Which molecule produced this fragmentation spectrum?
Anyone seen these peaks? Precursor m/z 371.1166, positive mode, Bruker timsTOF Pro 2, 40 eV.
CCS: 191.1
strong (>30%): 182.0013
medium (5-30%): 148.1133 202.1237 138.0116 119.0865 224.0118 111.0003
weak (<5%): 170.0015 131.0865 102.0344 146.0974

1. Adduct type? [M+H]+
2. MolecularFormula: C20H19ClN2O3
3. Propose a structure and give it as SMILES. Cc1cccc2c1CCN(C(=O)CCn1c(=O)oc3cc(Cl)ccc31)C2
